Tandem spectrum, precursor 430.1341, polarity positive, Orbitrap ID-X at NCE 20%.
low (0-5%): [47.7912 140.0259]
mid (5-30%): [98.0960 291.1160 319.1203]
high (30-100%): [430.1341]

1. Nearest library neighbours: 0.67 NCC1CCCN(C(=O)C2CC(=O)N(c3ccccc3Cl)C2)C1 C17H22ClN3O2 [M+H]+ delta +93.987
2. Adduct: [M+H]+
3. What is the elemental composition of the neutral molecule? C22H24ClN3O2S
4. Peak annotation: 319.1203 C17H20ClN2O2+; 291.1160 C15H19N2O2S+; 98.0960 C6H12N+
5. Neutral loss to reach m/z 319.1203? C5H5NS
6. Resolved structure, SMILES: O=C(C1CC(=O)N(c2ccc(Cl)cc2)C1)N1CCC(CSc2ccccn2)CC1
